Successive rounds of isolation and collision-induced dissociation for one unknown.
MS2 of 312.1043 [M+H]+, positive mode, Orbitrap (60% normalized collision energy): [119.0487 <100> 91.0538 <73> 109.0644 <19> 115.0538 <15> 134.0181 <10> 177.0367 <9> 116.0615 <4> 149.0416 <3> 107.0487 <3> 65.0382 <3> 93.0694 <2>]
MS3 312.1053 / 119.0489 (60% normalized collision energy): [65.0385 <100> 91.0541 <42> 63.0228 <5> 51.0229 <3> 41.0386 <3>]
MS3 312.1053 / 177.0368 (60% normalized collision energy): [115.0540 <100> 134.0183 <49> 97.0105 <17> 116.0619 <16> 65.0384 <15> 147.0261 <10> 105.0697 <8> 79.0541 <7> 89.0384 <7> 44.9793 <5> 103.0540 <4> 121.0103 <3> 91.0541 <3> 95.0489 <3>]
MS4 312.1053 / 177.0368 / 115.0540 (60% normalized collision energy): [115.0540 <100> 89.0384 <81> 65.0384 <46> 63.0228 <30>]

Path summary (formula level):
C18H18NO2S+, minus C10H11NOS gives C8H7O+
C18H18NO2S+, minus C8H9NO gives C10H9OS+, minus CH2OS gives C9H7+
Empirical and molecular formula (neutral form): C18H17NO2S. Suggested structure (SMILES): Cc1ccccc1C(=O)NCCc1ccc(-c2ccoc2)s1.
